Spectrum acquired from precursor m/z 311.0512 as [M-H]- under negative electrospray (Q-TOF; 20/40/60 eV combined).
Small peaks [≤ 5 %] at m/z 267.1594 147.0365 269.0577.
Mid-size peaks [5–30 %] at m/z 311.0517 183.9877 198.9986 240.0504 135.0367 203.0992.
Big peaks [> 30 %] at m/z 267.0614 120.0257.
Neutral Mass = 312.0580
Formula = C13H13FN2O4S
Name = 1-(2-cyano-4-fluorobenzenesulfonyl)-3-methylpyrrolidine-3-carboxylic acid
Smiles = CC1(C(=O)O)CCN(S(=O)(=O)c2ccc(F)cc2C#N)C1
